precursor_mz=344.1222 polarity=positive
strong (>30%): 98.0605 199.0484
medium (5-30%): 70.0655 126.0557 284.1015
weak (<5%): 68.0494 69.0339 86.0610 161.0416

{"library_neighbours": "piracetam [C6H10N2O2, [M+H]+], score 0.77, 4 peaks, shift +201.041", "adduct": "[M+H]+", "neutral_mass": "343.1144", "candidate_formulas": "C15H16F3N3O3 (+1.6 ppm), C20H19ClFNO (+2.9 ppm), C17H17N3O5 (-5.5 ppm), C17H23ClFNOS (-6.9 ppm), C18H21N3S2 (-8.1 ppm); 70 CHNOPSFCl formulas within 10 ppm", "formula": "C15H16F3N3O3", "fragments": "284.1015 C13H13F3N3O+, 199.0484 C9H6F3N2+, 98.0605 C5H8NO+, 86.0610 C4H8NO+, 70.0655 C4H8N+", "smiles": "CC(=O)Nc1ccc(C(F)(F)F)cc1NC(=O)CN1CCCC1=O", "instrument": "Bruker timsTOF Pro 2", "collision_energy": "40 eV", "ccs": "176.6"}
